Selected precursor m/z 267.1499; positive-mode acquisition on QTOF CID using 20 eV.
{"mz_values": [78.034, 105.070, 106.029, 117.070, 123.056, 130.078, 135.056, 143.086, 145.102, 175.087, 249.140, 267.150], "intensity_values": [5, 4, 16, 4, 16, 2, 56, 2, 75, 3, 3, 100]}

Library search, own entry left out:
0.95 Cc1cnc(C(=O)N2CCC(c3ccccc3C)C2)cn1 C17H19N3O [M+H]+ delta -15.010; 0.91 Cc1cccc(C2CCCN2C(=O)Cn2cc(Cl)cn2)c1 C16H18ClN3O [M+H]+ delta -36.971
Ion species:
[M+H]+
Proposed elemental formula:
C17H18N2O
Major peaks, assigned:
175.087 C10H11N2O+, 145.102 C11H13+, 135.056 C7H7N2O+, 123.056 C6H7N2O+, 117.070 C9H9+, 106.029 C6H4NO+, 105.070 C8H9+, 78.034 C5H4N+
Total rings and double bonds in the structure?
10
Propose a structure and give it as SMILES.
Cc1ccccc1C1CCN(C(=O)c2ccccn2)C1
Identify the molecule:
2-[3-(2-methylphenyl)pyrrolidine-1-carbonyl]pyridine
